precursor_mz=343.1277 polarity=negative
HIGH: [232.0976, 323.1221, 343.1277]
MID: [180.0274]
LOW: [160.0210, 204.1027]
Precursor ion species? [M-H]-
Candidate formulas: C16H19F3N2O3 (+0.6 ppm), C22H17FN2O (+7.2 ppm), C15H27Cl2FO3 (+8.3 ppm), C12H23F3N4S2 (+9.7 ppm); 71 CHNOPSFCl formulas within 10 ppm
What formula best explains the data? C16H19F3N2O3
Groups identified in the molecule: amide, lactam, benzene ring, trifluoromethyl
Predicted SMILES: CCOCc1cccc(NC(=O)C2CC(=O)N(CC(F)(F)F)C2)c1
Instrument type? Bruker timsTOF Pro 2
Which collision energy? 20 eV
CCS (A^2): 184.4
